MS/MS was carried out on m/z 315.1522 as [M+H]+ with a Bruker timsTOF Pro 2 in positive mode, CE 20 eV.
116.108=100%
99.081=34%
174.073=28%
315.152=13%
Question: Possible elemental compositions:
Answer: C15H20F2N2O3 (+2.3 ppm), C20H23ClO (+3.8 ppm), C10H18F4N6O (-9.2 ppm); 38 CHNOPSFCl formulas within 10 ppm
Question: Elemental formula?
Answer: C15H20F2N2O3
Question: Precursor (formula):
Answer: C15H21F2N2O3+
Question: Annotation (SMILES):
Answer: CC(NC(=O)NCCOc1ccc(F)cc1F)C1CCCO1
